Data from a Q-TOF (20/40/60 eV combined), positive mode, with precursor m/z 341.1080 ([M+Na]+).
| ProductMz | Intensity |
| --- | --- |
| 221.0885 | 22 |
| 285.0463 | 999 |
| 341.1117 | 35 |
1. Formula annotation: C14H17F3N2O3
2. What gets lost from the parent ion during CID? C4H8 (butene) to 285.0463
3. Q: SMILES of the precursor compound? CC(C)(C)OC(=O)CCC(=O)Nc1cc(C(F)(F)F)ccn1
